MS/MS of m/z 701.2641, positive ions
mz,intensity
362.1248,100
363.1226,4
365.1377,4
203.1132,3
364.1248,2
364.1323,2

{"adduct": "[2M+Na]+", "formula": "C14H21N5O3S", "groups": "sulfonamide", "smiles": "C1CC(NS(=O)(=O)c2c(C)noc2C)c2nc(C(C)C)nn2C1", "name": "3,5-dimethyl-N-[2-(propan-2-yl)-5H,6H,7H,8H-[1,2,4]triazolo[1,5-a]pyridin-8-yl]-1,2-oxazole-4-sulfonamide", "instrument": "Bruker timsTOF Pro 2", "collision_energy": "20/40/60 eV combined", "ccs": "252.8"}
